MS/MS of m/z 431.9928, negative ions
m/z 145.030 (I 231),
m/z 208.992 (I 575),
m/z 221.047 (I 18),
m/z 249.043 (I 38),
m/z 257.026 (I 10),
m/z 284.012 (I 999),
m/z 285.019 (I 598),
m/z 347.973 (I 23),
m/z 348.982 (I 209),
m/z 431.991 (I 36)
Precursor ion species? [M-H]-. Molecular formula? C17H11ClF3NO5S. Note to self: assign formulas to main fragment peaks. 208.992 C9H5O4S-, 145.030 C9H5O2-. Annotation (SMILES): O=c1ccc2cc(S(=O)(=O)Nc3cc(Cl)ccc3OCC(F)(F)F)ccc2o1. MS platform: Bruker timsTOF Pro 2. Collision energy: 40 eV. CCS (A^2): 188.3.
